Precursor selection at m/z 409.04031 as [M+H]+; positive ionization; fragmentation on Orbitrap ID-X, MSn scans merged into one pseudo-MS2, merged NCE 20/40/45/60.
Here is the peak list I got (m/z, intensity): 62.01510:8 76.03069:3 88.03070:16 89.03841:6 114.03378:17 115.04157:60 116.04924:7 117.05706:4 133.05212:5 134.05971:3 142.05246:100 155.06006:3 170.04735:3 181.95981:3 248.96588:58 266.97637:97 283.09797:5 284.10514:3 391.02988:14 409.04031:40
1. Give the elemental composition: C18H13BrN6O
2. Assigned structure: O=C(Nc1cn[nH]c1-c1ccccn1)c1ccn(-c2ccc(Br)cc2)n1
